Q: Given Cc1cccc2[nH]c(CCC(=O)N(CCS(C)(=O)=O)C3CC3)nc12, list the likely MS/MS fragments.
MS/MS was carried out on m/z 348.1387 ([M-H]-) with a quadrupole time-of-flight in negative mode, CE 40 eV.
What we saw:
Peak m/z & Abund \\
185.0729 & 100 \\
157.0769 & 44 \\
242.1331 & 41 \\
216.0765 & 4 \\
